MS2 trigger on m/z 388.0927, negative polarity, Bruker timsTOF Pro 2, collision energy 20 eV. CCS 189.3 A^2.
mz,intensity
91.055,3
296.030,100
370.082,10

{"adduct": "[M-H]-", "neutral_mass": "389.0990", "formula": "C20H24BrNO2", "smiles": "Cc1cc(CCC(=O)NC(C)C(O)Cc2ccccc2)ccc1Br"}
